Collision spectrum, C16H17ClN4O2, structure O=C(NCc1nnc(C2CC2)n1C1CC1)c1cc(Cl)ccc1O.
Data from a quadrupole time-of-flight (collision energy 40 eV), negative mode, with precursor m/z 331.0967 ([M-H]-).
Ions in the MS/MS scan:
tall (> 30 %) at m/z 126.996 [C6H4ClO-]	170.002 [C7H5ClNO2-]	331.098 [C16H16ClN4O2-].
medium (5–30 %) at m/z 81.046	125.987	135.067 [C6H7N4-]	151.991 [C7H3ClNO-]	153.982	154.991 [C7H4ClO2-]	182.001 [C8H5ClNO2-]	210.033	290.058 [C13H11ClN4O2-].
short (≤ 5 %) at m/z 91.019 [C6H3O-]	137.083 [C6H9N4-]	254.083	291.064 [C13H12ClN4O2-].
